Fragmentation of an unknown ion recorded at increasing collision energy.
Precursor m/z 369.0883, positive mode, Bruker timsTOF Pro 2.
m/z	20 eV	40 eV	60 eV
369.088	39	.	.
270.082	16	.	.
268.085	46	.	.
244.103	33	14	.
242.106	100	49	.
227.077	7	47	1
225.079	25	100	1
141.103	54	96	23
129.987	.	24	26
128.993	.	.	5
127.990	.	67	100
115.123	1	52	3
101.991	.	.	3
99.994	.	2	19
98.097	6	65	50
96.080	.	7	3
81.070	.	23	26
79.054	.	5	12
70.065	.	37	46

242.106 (C11H17ClN3O+) rules the low-energy spectrum, and 127.990 (C5H3ClNO+) rules the high-energy one.
Q: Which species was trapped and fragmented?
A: [M+H]+
Q: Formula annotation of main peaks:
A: 268.085 C12H15ClN3O2+, 242.106 C11H17ClN3O+, 225.079 C11H14ClN2O+, 141.103 C7H13N2O+, 127.990 C5H3ClNO+, 115.123 C6H15N2+, 99.994 C4H3ClN+, 98.097 C6H12N+
Q: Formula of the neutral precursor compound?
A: C16H18Cl2N4O2
Q: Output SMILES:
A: O=C(NCCC1CCCN1C(=O)c1cc(Cl)c[nH]1)c1cc(Cl)c[nH]1
